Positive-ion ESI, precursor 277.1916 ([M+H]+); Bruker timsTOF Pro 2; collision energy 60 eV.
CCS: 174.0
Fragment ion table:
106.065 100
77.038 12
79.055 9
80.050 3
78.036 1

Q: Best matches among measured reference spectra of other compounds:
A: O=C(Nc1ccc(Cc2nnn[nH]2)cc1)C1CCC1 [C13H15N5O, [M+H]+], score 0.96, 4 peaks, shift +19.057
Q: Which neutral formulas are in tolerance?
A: C16H24N2O2 (+2.0 ppm), C14H29O3P (-4.0 ppm), C15H29ClO2 (-4.7 ppm), C11H25ClN6 (+5.1 ppm); 7 CHNOPSFCl formulas within 10 ppm
Q: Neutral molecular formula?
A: C16H24N2O2
Q: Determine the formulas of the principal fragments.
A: 106.065 C7H8N+, 79.055 C6H7+, 77.038 C6H5+
Q: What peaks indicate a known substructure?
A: 77.038 = phenyl
Q: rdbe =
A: 6
Q: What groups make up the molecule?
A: amide, tertiary amine, benzene ring
Q: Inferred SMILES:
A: c1cc(NC(=O)C2CCOC2)ccc1CN(CC)CC
